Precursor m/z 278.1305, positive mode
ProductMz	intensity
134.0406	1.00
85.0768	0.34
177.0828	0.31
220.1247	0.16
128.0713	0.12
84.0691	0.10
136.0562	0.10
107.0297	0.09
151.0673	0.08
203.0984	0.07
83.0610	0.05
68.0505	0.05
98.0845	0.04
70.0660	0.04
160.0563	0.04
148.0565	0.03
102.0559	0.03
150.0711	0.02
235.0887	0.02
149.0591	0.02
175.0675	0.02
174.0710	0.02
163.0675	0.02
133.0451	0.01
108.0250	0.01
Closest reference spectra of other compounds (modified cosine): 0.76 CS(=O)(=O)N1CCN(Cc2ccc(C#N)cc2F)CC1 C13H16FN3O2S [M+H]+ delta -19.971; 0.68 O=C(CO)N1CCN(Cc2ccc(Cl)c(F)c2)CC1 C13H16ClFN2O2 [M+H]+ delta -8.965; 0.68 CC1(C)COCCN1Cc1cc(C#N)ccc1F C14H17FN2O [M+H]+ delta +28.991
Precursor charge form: [M+H]+
From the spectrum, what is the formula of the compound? C14H16FN3O2
What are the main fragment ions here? 220.1247 C12H15FN3+, 177.0828 C10H10FN2+, 136.0562 C8H7FN+, 134.0406 C8H5FN+, 128.0713 C6H10NO2+, 107.0297 C7H4F+, 85.0768 C4H9N2+, 84.0691 C4H8N2+
Which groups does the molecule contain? amide, alcohol, tertiary amine, nitrile, benzene ring, piperazine, aryl fluoride
Structure, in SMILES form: N#Cc1ccc(F)cc1CN1CCN(C(=O)CO)CC1
Instrument: Bruker timsTOF Pro 2
Collision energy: 40 eV
Collision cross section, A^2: 163.8
